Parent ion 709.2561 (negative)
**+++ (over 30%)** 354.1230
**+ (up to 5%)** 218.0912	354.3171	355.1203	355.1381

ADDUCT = [2M-H]-
FORMULA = C17H17F4N3O
GROUPS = amide; benzene ring; piperidine; imidazole; trifluoromethyl; aryl fluoride
NAME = 1-(3-fluoro-4-methylbenzoyl)-3-[5-(trifluoromethyl)-1H-imidazol-2-yl]piperidine
SMILES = Cc1ccc(C(=O)N2CCCC(c3ncc(C(F)(F)F)[nH]3)C2)cc1F
INSTRUMENT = Bruker timsTOF Pro 2
COLLISION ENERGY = 60 eV
CCS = 249.1
